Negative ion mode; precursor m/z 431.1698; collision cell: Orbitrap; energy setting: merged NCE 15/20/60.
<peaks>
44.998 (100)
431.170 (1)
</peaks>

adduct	[M+HCOO]-
candidate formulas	C16H35O4PS2 (+0.4 ppm), C20H25F3O4 (+2.9 ppm), C22H26O6 (-3.5 ppm), C14H28ClFN4O5 (-4.2 ppm); 45 CHNOPSFCl formulas within 5 ppm
formula	C22H26O6
precursor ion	C23H27O8-
fragments	44.998 CHO2-
groups	alcohol; benzene ring
name	Tofogliflozin
smiles	OCC1OC2(OCc3ccc(Cc4ccc(CC)cc4)cc32)C(O)C(O)C1O
